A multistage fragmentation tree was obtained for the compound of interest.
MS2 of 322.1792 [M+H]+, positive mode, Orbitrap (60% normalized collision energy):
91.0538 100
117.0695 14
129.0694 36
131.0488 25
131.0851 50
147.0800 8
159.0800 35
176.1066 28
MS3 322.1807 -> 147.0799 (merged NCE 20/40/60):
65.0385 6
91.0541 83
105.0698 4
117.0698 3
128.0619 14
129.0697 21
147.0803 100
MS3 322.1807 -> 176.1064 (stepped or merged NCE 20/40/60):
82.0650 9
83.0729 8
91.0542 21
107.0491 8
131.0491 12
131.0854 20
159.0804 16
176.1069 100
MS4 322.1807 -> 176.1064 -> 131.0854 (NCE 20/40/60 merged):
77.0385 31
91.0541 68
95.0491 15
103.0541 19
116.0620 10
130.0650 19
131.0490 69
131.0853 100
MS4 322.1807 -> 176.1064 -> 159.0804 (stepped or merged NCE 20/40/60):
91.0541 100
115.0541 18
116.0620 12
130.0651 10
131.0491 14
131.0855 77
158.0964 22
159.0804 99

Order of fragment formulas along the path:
C21H24NO2+ -(C11H13NO)-> C10H11O+
C21H24NO2+ -(C10H10O)-> C11H14NO+ -(CH3NO)-> C10H11+
C21H24NO2+ -(C10H10O)-> C11H14NO+ -(H3N)-> C11H11O+
MolecularFormula: C21H23NO2
Inferred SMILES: O=C(CCCc1ccccc1)NCCCc1cc2ccccc2o1
